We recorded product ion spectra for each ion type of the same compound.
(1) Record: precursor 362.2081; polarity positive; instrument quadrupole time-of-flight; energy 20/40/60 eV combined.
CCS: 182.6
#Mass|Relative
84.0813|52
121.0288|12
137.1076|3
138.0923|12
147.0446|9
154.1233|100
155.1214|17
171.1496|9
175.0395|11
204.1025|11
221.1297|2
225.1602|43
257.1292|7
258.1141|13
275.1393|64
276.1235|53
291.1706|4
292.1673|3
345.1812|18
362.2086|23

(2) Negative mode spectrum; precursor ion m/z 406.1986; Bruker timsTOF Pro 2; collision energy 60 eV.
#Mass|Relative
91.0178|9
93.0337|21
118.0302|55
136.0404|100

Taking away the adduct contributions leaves 361.2008 from 362.2081 as [M+H]+; 361.2004 from 406.1986 as [M+HCOO]-.
{"formula": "C19H27N3O4", "fragments": "from the [M+H]+ precursor, 345.1812 C19H25N2O4+; 275.1393 C15H19N2O3+; 225.1602 C12H21N2O2+; 154.1233 C9H16NO+; 84.0813 C5H10N+", "smiles": "C(=O)(CCOc1ccccc1C(N)=O)N1CCCC(NC(=O)CCC)C1"}
